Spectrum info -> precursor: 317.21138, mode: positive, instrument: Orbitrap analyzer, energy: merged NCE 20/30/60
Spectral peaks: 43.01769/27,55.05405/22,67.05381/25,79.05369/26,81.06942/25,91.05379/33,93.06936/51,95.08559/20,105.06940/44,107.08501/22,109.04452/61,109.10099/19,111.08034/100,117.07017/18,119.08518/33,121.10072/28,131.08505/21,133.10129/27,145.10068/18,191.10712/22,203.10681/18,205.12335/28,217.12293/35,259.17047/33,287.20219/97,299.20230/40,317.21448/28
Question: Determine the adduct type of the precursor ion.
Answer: [M+H-H2O]+
Question: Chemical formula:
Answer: C20H30O4
Question: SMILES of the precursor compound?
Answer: CC1=C(CCC2=CCOC2=O)C2(C)CCC(O)C(C)(CO)C2CC1
Question: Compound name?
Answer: Deoxyandrographolide
